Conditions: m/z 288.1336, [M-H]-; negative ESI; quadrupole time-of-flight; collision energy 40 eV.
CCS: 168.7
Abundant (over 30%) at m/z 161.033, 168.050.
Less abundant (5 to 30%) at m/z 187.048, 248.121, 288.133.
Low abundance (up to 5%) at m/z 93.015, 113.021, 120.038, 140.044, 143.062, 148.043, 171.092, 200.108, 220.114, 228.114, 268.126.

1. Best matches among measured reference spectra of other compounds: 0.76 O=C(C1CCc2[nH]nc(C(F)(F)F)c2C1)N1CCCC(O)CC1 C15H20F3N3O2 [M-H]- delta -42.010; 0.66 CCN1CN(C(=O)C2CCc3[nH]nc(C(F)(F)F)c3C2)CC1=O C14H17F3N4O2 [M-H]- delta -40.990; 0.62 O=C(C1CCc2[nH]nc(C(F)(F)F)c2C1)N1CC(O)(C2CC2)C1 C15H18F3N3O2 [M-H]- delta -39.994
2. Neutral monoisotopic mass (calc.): 289.1402
3. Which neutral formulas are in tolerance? C10H19F4N3O2 (-1.6 ppm), C13H18F3N3O (+2.4 ppm), C10H19N5O5 (+7.8 ppm), C8H21F2N5O2S (+8.6 ppm); 19 CHNOPSFCl formulas within 10 ppm
4. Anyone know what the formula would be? C13H18F3N3O
5. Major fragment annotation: 248.121 C13H15FN3O-, 168.050 C8H6F2N2-, 161.033 C6H4F3N2-
6. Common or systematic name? N-methyl-N-(propan-2-yl)-3-(trifluoromethyl)-4,5,6,7-tetrahydro-1H-indazole-5-carboxamide
7. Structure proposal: CC(C)N(C)C(=O)C1CCc2[nH]nc(C(F)(F)F)c2C1
